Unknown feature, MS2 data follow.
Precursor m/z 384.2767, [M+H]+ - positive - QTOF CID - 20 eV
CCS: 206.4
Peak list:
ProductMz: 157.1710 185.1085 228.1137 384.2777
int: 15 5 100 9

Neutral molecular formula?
C22H33N5O
What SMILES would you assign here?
CCC(C)(C)N1CCN(C(=O)NC(Cc2nccn2C)c2ccccc2)CC1
